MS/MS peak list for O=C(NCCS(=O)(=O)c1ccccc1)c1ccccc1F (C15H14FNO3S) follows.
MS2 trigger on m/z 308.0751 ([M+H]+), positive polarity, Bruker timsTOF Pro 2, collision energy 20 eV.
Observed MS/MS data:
123.0244 | 1.00 [C7H4FO+]
141.0010 | 0.04 [C6H5O2S+]
166.0669 | 0.13 [C9H9FNO+]
169.0320 | 0.05 [C8H9O2S+]
290.0653 | 0.12 [C15H13FNO2S+]
308.0762 | 0.28 [C15H15FNO3S+]
